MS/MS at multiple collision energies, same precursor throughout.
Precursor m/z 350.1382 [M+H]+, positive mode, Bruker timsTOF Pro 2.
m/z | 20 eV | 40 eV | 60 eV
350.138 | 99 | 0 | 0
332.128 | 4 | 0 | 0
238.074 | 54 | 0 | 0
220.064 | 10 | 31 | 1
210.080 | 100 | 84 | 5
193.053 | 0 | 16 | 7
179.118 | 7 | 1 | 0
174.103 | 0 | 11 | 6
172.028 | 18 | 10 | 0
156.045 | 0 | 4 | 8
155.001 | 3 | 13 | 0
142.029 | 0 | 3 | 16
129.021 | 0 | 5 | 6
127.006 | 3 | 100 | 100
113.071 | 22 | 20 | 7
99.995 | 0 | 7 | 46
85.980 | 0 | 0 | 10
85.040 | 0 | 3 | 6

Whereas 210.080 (C10H13ClN3+) is the most intense fragment under gentle conditions, 127.006 (C5H4ClN2+) prevails under harsh ones.
FRAGMENTS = 238.074 C11H13ClN3O+; 220.064 C11H11ClN3+; 210.080 C10H13ClN3+; 174.103 C10H12N3+; 172.028 C6H7ClN3O+; 155.001 C6H4ClN2O+; 127.006 C5H4ClN2+; 113.071 C5H9N2O+
FORMULA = C16H20ClN5O2
SMILES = CCn1cc(OC2CCCC2NC(=O)c2nc(C)ncc2Cl)cn1
